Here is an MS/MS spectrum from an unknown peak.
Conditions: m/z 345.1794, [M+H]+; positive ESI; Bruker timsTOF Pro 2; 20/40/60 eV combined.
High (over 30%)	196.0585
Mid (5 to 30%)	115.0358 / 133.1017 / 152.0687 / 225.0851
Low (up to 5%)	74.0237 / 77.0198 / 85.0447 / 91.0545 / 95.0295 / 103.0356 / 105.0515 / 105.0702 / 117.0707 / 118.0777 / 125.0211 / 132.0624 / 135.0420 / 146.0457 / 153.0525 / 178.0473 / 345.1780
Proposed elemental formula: C17H23F3N2O2. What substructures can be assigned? alcohol, urea, benzene ring, piperidine, trifluoromethyl. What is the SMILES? Cc1cc(C)c(CNC(=O)N2CCC(O)(C(F)(F)F)CC2)c(C)c1.
